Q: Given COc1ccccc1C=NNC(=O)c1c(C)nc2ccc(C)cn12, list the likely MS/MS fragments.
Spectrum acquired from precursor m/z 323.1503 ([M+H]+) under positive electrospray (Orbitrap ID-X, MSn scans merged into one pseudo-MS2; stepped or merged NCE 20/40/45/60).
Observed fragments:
147.0914 100 C9H11N2+
323.1500 70 C18H19N4O2+
65.0385 33 C5H5+
188.0817 33 C10H10N3O+
110.0599 19
190.0973 17 C10H12N3O+
132.0681 14 C8H8N2+
146.0837 11 C9H10N2+
131.0602 9 C8H7N2+
92.0493 9 C6H6N+
145.0759 7 C9H9N2+
133.0758 7 C8H9N2+
